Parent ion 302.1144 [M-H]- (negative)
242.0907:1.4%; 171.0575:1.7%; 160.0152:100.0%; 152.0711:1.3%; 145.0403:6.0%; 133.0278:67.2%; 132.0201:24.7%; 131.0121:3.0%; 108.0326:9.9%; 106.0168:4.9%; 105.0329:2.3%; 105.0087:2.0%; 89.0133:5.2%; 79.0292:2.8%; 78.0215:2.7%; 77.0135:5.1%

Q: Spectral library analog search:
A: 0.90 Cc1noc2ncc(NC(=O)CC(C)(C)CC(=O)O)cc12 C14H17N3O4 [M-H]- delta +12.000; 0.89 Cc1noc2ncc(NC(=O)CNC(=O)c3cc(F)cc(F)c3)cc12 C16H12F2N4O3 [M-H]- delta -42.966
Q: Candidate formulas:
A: C15H17N3O4 (-0.8 ppm), C16H13N7 (-5.2 ppm), C15H17F4NO (-9.7 ppm); 36 CHNOPSFCl formulas within 10 ppm
Q: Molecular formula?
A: C15H17N3O4
Q: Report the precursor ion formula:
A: C15H16N3O4-
Q: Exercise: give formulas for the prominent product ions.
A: 160.0152 C7H2N3O2-; 133.0278 C8H5O2-; 132.0201 C6H2N3O-; 89.0133 C5HN2-
Q: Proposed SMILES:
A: Cc1noc2ncc(NC(=O)C3CCCC(C(=O)O)C3)cc12
Q: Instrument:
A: Bruker timsTOF Pro 2
Q: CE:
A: 60 eV
Q: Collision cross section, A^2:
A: 171.8
